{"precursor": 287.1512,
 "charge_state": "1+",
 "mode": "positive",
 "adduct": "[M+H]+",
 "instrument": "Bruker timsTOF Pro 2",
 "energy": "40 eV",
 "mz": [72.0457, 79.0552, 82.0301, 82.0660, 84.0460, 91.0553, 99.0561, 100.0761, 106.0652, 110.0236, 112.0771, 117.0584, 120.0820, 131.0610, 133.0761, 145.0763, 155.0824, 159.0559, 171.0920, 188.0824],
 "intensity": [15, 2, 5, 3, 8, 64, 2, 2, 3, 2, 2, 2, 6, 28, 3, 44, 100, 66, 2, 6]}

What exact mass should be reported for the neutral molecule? 286.1430. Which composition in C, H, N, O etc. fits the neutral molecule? C15H18N4O2. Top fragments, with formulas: 159.0559 C9H7N2O+, 131.0610 C8H7N2+, 91.0553 C7H7+. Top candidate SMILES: C1(C(=O)NCC)CN(c2nc(-c3ccc(C)cc3)no2)C1.
